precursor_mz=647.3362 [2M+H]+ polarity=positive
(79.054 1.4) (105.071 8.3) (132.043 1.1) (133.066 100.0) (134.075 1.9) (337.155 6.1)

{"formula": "C19H21N3O2", "smiles": "c1(C(=O)Nc2ccccc2CN2CCNC2=O)ccc(C)cc1C", "instrument": "Bruker timsTOF Pro 2", "collision_energy": "60 eV", "ccs": "260.3"}
